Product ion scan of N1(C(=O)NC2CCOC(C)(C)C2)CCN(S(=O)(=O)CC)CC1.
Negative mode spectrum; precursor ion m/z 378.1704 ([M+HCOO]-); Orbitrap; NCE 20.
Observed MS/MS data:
44.9981/999,
177.0706/82 "C6H13N2O2S-",
332.1652/75 "C14H26N3O4S-"
